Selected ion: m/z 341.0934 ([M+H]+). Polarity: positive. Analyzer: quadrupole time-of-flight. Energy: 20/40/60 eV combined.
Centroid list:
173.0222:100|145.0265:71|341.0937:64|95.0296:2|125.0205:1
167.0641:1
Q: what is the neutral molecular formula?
C16H15F3N2OS
State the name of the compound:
4-(1,3-thiazol-2-yl)-1-[3-(trifluoromethyl)benzoyl]piperidine
Best-matching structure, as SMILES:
O=C(c1cccc(C(F)(F)F)c1)N1CCC(c2nccs2)CC1
